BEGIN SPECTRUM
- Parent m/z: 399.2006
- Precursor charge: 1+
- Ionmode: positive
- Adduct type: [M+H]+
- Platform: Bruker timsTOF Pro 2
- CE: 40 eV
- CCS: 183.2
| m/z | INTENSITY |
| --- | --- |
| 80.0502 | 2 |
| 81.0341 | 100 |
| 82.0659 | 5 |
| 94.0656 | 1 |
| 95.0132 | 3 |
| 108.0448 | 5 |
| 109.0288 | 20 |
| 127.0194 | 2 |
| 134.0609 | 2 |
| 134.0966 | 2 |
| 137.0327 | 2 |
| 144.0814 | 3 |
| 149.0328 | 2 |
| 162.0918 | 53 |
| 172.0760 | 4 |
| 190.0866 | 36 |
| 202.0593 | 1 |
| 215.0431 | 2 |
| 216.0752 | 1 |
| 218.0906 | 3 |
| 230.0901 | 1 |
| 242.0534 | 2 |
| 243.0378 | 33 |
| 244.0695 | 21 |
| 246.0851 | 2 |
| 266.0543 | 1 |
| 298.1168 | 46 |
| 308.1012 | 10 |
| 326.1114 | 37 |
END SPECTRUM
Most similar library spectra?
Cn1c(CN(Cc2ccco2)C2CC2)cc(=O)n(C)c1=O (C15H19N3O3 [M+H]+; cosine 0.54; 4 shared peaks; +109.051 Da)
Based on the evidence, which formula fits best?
C19H25F3N4O2
Peak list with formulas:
326.1114 C15H15F3N3O2+; 298.1168 C14H15F3N3O+; 244.0695 C10H9F3N3O+; 190.0866 C11H12NO2+; 162.0918 C10H12NO+
What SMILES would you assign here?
CCN(CC)Cc1ccc(C(=O)N2CCCC(n3ccc(C(F)(F)F)n3)C2)o1
